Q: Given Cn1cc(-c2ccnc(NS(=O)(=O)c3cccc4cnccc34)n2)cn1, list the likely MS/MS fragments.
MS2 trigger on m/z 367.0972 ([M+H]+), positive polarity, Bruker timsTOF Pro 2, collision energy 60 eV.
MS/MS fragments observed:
101.039 4; 102.047 11; 119.048 5; 120.056 4; 128.050 21 [C9H6N+]; 129.058 100 [C9H7N+]; 132.056 4; 147.067 6 [C7H7N4+]; 148.074 4; 155.061 7; 170.072 5; 174.078 7 [C8H8N5+]; 230.072 7; 231.079 9; 232.086 4; 245.083 4; 260.097 6; 286.109 9; 287.107 7
Collision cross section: 184.1
